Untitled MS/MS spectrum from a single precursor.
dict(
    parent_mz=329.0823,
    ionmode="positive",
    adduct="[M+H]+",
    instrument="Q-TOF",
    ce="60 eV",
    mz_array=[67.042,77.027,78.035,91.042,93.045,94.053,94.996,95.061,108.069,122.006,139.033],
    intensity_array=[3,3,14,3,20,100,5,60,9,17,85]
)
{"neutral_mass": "328.0742", "precursor_ion": "C14H13N6O2S+", "formula": "C14H12N6O2S", "smiles": "Nc1cc(CSc2nnnn2-c2ccc3c(c2)OCO3)ccn1"}
